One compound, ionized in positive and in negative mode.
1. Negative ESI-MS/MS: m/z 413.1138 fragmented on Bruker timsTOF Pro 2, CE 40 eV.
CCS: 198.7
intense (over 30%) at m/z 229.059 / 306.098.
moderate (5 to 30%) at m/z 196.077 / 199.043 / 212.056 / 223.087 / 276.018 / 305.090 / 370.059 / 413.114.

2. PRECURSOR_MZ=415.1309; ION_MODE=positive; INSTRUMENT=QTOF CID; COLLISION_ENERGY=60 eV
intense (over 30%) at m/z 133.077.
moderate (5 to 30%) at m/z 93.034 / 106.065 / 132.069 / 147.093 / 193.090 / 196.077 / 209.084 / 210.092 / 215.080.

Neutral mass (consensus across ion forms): 414.1211 from 413.1138 as [M-H]-; 414.1236 from 415.1309 as [M+H]+
Based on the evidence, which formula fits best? C19H21F3N2O3S. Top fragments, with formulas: from the [M+H]+ precursor, 215.080 C10H10F3N2+; 106.065 C7H8N+; 93.034 C6H5O+. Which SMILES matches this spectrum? CC(C)Oc1ccc(S(=O)(=O)Nc2cccc3c2CN(CC(F)(F)F)C3)cc1.
